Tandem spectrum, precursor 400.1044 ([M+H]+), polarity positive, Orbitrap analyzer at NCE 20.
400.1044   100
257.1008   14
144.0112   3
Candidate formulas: C16H16F3N5O2S (-1.4 ppm), C15H20F3NO6S (+2.0 ppm), C12H22ClN5O6S (-2.0 ppm), C22H9N9 (-2.4 ppm), C16H22ClN5OS2 (+4.2 ppm); 91 CHNOPSFCl formulas within 5 ppm. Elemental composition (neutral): C16H16F3N5O2S. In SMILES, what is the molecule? O=S(=O)(c1cccnc1)N1CC2CN(c3nccc(C(F)(F)F)n3)CC2C1.
